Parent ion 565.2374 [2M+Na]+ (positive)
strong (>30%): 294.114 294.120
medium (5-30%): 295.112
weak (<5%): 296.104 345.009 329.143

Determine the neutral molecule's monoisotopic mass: 271.1242. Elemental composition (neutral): C13H21NO3S. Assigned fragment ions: 294.114 C13H21NNaO3S+. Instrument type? Bruker timsTOF Pro 2. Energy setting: 40 eV. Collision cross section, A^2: 235.1.
